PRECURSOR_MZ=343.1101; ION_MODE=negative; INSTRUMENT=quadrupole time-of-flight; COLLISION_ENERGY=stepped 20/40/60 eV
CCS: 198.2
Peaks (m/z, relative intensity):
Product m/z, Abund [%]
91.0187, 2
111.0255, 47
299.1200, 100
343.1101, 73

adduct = [M-H]-
formula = C18H17FN2O4
name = 5-[4-(4-fluorophenoxy)piperidine-1-carbonyl]pyridine-2-carboxylic acid
smiles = O=C(O)c1ccc(C(=O)N2CCC(Oc3ccc(F)cc3)CC2)cn1
